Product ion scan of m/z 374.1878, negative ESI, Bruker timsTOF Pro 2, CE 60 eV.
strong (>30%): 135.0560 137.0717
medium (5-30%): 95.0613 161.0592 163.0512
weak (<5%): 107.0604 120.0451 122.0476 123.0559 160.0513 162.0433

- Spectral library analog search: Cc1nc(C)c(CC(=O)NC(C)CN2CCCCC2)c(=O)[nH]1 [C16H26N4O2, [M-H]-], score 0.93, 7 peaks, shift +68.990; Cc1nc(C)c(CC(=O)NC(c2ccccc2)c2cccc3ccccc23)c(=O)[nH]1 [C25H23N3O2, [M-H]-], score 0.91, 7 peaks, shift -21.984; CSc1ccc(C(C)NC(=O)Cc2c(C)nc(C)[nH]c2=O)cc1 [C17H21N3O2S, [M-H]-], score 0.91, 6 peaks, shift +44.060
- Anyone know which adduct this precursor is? [M-H]-
- Formula: C23H25N3O2
- Assign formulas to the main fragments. 163.0512 C8H7N2O2-; 137.0717 C7H9N2O-; 135.0560 C7H7N2O-
- Neutral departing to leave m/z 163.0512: C15H17N
- Determine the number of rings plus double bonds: 13
- Write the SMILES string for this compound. Cc1nc(C)c(CC(=O)NC(CCc2ccccc2)c2ccccc2)c(=O)[nH]1
